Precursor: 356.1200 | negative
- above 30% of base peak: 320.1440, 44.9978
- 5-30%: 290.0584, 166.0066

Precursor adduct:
[M+Cl]-
Neutral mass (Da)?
321.1511
Identify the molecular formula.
C16H23N3O2S
Assigned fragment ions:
320.1440 C16H22N3O2S-
Which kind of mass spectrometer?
Orbitrap ID-X
CE:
20% (normalized)
